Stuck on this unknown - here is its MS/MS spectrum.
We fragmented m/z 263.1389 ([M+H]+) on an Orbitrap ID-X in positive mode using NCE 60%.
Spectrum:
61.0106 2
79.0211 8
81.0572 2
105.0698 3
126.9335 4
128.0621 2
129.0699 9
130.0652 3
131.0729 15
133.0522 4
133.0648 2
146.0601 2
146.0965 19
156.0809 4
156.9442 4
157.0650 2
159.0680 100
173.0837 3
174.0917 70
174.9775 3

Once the [M+H]+ adduct is accounted for, M = 263.1389 - 1.0073 = 262.1316 Da.
How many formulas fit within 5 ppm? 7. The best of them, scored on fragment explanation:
C14H18N2O3 -0.5 ppm, 92%
C9H19ClN6O +2.8 ppm, 30%
C8H19N6O2P +3.5 ppm, 91%
On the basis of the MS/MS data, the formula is C14H18N2O3 (-0.5 ppm; 7 rings and double bonds).
Fragments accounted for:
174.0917 C11H12NO+, loss of C3H7NO2
159.0680 C10H9NO+, loss of C4H10NO2
156.0809 C11H10N+, loss of C3H9NO3
146.0965 C10H12N+, loss of C4H7NO3
133.0522 C8H7NO+, loss of C6H12NO2
131.0729 C9H9N+, loss of C5H10NO3
129.0699 C10H9+, loss of C4H10N2O3
Likely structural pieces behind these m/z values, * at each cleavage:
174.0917 *CCc1c(C)[nH]c2ccc(O)cc12
159.0680 *Cc1c(C)[nH]c2ccc(O)cc12
156.0809 *CCc1c(C)[nH]c2ccc(*)cc12
146.0965 *Cc1c(C)[nH]c2ccc(*)cc12
Name: SPR inhibitor 3; Formula: C14H18N2O3; SMILES: COCC(=O)NCCc1c(C)[nH]c2ccc(O)cc12
